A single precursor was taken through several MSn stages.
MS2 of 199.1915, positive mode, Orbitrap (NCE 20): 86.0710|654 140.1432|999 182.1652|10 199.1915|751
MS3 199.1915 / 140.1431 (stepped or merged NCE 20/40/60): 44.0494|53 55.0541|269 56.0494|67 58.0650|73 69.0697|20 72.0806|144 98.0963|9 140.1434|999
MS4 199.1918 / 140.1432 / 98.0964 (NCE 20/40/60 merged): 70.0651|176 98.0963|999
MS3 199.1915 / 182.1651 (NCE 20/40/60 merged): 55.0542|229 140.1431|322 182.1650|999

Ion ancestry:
C10H23N4+, minus CH5N3 gives C9H18N+, minus C3H6 gives C6H12N+
C10H23N4+, minus H3N gives C10H20N3+
- which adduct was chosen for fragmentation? [M+H]+
- Elemental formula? C10H22N4
- Proposed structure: NC(N)=NCCN1CCCCCCC1
- Name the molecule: guanethidine sulfate
